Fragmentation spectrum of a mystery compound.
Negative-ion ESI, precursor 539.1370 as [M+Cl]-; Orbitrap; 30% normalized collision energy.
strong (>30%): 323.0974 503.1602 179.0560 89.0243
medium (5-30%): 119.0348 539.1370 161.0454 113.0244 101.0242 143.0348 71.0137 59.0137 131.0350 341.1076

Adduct [M+Cl]- -> M = 539.1370 - 34.9694 = 504.1676 Da
Filtering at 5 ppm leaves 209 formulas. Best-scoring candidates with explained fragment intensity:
C19H33FO12S -0.2 ppm, 100%
C15H24N10O10 -0.2 ppm, 100%
C23H28N4O7S -0.5 ppm, 100%
C18H32O16 -2.8 ppm, 100%
Equal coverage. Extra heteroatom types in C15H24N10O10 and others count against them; C18H32O16 stands (-2.8 ppm, RDBE 3).
Fragments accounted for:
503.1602 C18H31O16-, loss of hydrogen chloride (ClH)
323.0974 C12H19O10-, loss of C6H13ClO6
179.0560 C6H11O6-, loss of C12H21ClO10
119.0348 C4H7O4-, loss of C14H25ClO12
89.0243 C3H5O3-, loss of C15H27ClO13
The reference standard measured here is Melezitose, C18H32O16, OCC1OC(OC2C(O)C(CO)OC2(CO)OC2OC(CO)C(O)C(O)C2O)C(O)C(O)C1O.
